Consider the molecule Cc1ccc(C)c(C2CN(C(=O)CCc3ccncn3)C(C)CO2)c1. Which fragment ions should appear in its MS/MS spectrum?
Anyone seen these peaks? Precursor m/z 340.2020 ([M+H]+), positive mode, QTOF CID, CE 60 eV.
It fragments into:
- +++ [above 30% of base peak]: 107.0611
- ++ [5-30%]: 80.0502	135.0557
- + [below 5%]: 79.0299
Ion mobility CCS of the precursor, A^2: 178.3
